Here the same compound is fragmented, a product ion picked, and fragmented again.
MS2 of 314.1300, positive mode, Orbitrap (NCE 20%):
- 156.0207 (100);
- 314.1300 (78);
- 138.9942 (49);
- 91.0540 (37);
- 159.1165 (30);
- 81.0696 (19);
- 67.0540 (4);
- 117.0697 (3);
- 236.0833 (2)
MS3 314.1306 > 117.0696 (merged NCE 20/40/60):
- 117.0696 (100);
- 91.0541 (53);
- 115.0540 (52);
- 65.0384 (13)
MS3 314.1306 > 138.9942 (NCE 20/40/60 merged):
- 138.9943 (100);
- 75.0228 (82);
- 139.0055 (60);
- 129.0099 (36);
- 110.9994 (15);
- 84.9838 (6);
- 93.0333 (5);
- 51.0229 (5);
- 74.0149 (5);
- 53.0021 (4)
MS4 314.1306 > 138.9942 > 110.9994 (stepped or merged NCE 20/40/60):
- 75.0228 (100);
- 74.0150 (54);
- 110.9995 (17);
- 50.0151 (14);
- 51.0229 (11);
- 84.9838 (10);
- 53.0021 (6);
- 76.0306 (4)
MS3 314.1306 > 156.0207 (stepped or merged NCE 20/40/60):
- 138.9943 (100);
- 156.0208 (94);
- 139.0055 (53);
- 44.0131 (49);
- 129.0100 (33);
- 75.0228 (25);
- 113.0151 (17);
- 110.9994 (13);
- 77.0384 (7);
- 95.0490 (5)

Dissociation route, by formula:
C19H21ClNO+ -(C10H12ClNO)-> C9H9+
C19H21ClNO+ -(C12H17N)-> C7H4ClO+ -(CO)-> C6H4Cl+
C19H21ClNO+ -(C12H14)-> C7H7ClNO+
Adduct	[M+H]+
Formula	C19H20ClNO
Name	4-chloro-N-[(1-phenylcyclopentyl)methyl]benzamide
Smiles	O=C(NCC1(c2ccccc2)CCCC1)c1ccc(Cl)cc1
